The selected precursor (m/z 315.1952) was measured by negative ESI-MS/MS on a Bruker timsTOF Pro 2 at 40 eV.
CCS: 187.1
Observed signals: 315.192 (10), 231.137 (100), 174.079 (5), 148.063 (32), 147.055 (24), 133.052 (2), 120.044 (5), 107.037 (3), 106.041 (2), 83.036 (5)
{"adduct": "[M-H]-", "neutral_mass": "316.2012", "precursor_ion": "C16H23N6O-", "formula": "C16H24N6O", "smiles": "Cc1cc(NC2CCN(C(=O)CC(C)C)CC2)n2ncnc2n1"}
